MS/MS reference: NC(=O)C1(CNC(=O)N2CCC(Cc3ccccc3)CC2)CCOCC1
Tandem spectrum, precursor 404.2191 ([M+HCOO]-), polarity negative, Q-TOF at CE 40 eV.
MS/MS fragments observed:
98.0615	7	C5H8NO-
110.0609	23	C6H8NO-
126.0559	7	C6H8NO2-
128.0714	100	C6H10NO2-
183.0773	38	C8H11N2O3-
340.2034	6	C20H26N3O2-
358.2118	4	C20H28N3O3-
Ion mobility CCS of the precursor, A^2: 203.5
